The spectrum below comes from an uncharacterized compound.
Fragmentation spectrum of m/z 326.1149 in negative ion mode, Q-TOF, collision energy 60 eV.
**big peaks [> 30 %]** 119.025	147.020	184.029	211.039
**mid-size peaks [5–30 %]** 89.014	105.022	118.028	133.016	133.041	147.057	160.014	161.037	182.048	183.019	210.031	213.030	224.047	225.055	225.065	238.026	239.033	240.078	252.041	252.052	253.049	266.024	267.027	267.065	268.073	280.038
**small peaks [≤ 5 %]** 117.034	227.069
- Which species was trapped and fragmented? [M-H]-
- Identify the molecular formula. C17H17N3O4
- What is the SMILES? CCc1cc(-c2nc(-c3ccc(OC)c(OC)c3)no2)cc(=O)[nH]1
